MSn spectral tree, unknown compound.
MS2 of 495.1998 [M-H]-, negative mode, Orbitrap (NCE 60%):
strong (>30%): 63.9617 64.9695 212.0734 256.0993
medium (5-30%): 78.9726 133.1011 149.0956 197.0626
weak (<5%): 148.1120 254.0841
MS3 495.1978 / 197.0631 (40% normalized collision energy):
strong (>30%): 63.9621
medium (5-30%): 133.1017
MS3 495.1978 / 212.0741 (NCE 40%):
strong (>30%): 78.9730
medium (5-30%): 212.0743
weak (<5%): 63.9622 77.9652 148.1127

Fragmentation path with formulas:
C24H35N2O5S2-, minus C14H22N2O3S gives C10H13O2S-
C24H35N2O5S2-, minus C14H21NO3S gives C10H14NO2S-
{"formula": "C24H36N2O5S2", "smiles": "Cc1cc(C)c(C)c(S(=O)(=O)NCCN(CCO)S(=O)(=O)c2c(C)c(C)cc(C)c2C)c1C"}
